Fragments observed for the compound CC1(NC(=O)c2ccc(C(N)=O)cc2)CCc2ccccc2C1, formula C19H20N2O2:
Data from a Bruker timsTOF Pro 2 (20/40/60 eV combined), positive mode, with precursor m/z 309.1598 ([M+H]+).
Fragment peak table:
30-100%: 145.1017, 165.0660. 5-30%: 91.0546, 103.0181, 105.0336, 105.0703, 117.0701, 122.0603, 130.0782, 148.0397. 0-5%: 77.0392, 79.0550, 115.0543, 116.0623, 120.0446, 129.0698.
Collision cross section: 256.1
